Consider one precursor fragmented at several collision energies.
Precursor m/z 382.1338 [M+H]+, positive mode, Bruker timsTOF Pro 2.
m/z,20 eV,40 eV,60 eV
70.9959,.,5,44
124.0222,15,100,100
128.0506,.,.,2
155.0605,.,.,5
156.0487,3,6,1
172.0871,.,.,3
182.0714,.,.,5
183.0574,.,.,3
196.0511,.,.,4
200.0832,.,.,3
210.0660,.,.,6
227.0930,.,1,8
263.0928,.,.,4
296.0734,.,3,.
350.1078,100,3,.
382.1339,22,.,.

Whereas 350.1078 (C18H16N5OS+) is the most intense fragment under gentle conditions, 124.0222 (C6H6NS+) prevails under harsh ones.
Fragments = 350.1078 C18H16N5OS+, 124.0222 C6H6NS+
Formula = C19H19N5O2S
Smiles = COC(C)c1nc(Cn2cnc3c(cnn3-c3ccccc3C)c2=O)cs1
